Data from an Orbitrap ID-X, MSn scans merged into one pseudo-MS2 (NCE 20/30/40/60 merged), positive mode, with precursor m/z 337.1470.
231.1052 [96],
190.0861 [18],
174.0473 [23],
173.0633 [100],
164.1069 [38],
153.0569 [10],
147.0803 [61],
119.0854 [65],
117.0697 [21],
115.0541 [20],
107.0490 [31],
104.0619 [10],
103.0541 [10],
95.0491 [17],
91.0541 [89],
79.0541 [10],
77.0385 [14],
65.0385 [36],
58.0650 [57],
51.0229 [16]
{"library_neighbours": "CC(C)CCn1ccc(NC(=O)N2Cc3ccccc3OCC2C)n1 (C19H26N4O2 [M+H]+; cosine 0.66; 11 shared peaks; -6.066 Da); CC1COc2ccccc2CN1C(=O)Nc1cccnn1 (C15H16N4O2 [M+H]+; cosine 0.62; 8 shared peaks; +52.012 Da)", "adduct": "[M+H]+", "neutral_mass": "336.1398", "formula": "C16H18F2N4O2", "diagnostic_ions": "91.0541 = benzyl/tropylium", "groups": "urea; benzene ring; pyrazole", "smiles": "CC1COc2ccccc2CN1C(=O)Nc1ccn(CC(F)F)n1", "name": "N-[1-(2,2-difluoroethyl)-1H-pyrazol-3-yl]-3-methyl-2,3,4,5-tetrahydro-1,4-benzoxazepine-4-carboxamide"}
